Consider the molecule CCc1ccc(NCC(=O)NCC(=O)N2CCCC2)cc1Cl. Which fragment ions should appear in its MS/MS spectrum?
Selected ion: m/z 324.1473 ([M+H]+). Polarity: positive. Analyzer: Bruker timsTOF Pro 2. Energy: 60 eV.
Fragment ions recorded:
# MINOR (below 5%)
117.058
# INTERMEDIATE (5-30%)
77.039, 84.081, 89.039, 91.055, 103.055, 104.050, 105.057, 105.070, 118.065, 124.008, 129.102, 140.027, 152.026
# DOMINANT (above 30% of base peak)
72.081, 153.034, 168.058
